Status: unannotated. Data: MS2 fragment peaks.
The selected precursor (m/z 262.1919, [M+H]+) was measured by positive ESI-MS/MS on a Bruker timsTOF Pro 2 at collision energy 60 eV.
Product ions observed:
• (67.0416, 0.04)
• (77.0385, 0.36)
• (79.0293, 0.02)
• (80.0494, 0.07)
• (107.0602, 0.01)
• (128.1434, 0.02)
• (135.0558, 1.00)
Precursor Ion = C15H24N3O+
Formula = C15H23N3O
Rdbe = 6
Groups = amide; pyrazole
Smiles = CCC1CCCN(C(=O)c2n[nH]c3c2CCC3)CC1
